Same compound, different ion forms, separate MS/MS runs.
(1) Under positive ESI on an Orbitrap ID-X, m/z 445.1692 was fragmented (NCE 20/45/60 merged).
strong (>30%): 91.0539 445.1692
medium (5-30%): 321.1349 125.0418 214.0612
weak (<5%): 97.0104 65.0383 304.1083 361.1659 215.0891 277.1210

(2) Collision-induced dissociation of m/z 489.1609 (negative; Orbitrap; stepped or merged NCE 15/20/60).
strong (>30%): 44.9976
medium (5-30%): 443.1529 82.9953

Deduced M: 444.1619 from 445.1692 as [M+H]+; 444.1627 from 489.1609 as [M+HCOO]-.
Formula: C25H24N4O2S
Fragments: from the [M+HCOO]- precursor, 443.1529 C25H23N4O2S-
Smiles: CCC(NC(=O)c1ccc2c(c1)nc1n2CCN(Cc2ccccc2)C1=O)c1cccs1
